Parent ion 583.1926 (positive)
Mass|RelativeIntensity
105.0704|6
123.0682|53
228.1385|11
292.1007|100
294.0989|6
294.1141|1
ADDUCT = [2M+H]+
FORMULA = C15H17NO3S
PRECURSOR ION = C30H35N2O6S2+
FRAGMENTS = 292.1007 C15H18NO3S+; 123.0682 C7H9NO+; 105.0704 C8H9+
SMILES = Cc1cccc(CS(=O)(=O)Cc2ccn(C)c(=O)c2)c1
INSTRUMENT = Bruker timsTOF Pro 2
COLLISION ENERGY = stepped 20/40/60 eV
CCS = 229.0
